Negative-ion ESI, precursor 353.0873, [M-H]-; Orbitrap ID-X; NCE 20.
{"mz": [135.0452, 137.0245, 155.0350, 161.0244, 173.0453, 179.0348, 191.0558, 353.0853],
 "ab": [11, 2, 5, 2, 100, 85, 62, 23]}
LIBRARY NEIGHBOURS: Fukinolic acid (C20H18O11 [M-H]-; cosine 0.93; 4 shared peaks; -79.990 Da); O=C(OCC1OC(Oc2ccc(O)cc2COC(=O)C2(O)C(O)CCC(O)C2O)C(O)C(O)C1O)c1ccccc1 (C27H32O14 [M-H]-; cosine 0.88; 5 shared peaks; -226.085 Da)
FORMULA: C16H18O9
FRAGMENTS: 191.0558 C7H11O6-; 179.0348 C9H7O4-; 173.0453 C7H9O5-; 155.0350 C7H7O4-; 135.0452 C8H7O2-
DIAGNOSTIC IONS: 191.0558 = quinate; 179.0348 = caffeate
CLASS: Alcohols and polyols
GROUPS: carboxylic acid, ester, phenol, alcohol, benzene ring
SMILES: O=C(C=Cc1ccc(O)c(O)c1)OC1C(O)CC(O)(C(=O)O)CC1O
REPORTED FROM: Prunus domestica, Morus alba, Cynara cardunculus and others
